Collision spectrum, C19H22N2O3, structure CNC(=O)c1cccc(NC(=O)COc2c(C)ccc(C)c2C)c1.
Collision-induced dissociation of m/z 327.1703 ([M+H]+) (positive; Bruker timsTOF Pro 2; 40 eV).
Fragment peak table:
High: 119.086 [C9H11+], 134.060 [C8H8NO+], 191.082 [C10H11N2O2+]
Mid: 91.055 [C7H7+], 93.070 [C7H9+], 105.058 [C7H7N+], 106.065 [C7H8N+], 120.045 [C7H6NO+], 121.065 [C8H9O+], 121.102 [C9H13+], 135.081 [C9H11O+], 136.088 [C9H12O+], 149.096 [C10H13O+], 150.081, 160.040 [C9H6NO2+], 163.087 [C9H11N2O+]
CCS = 192.6
